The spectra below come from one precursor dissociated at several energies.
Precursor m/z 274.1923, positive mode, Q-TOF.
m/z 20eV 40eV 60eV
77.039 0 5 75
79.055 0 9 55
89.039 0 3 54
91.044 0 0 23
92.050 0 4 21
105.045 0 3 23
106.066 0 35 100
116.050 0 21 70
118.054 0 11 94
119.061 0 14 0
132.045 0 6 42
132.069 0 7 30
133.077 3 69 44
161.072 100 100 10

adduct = [M+H]+
fragments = 161.072 C9H9N2O+; 133.077 C8H9N2+; 132.069 C8H8N2+; 132.045 C8H6NO+; 119.061 C7H7N2+; 118.054 C7H6N2+; 105.045 C6H5N2+; 79.055 C6H7+
formula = C16H23N3O
smiles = CCC1(CNCc2c[nH]nc2-c2ccc(C)o2)CCC1
